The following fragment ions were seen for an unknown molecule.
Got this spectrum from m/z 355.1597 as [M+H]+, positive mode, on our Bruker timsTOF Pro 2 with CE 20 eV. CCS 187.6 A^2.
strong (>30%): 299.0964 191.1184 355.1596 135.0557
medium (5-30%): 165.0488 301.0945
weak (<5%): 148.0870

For [M+H]+ the neutral molecule weighs 355.1597 - 1.0073 = 354.1524.
formula_candidates=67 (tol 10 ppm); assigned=C19H22N4OS; error=+2.8 ppm; rdbe=11
Diagnostic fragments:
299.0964 C15H15N4OS+, loss of butene (C4H8)
191.1184 C11H15N2O+, loss of C8H8N2S
165.0488 C8H9N2S+, loss of C11H14N2O
148.0870 C8H10N3+, loss of C11H13NOS
135.0557 C7H7N2O+, loss of C12H16N2S
Our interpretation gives N-(1,3-benzothiazol-2-yl)-1-tert-butyl-5-cyclopropyl-N-methyl-1H-pyrazole-3-carboxamide (C19H22N4OS): CN(C(=O)c1cc(C2CC2)n(C(C)(C)C)n1)c1nc2ccccc2s1
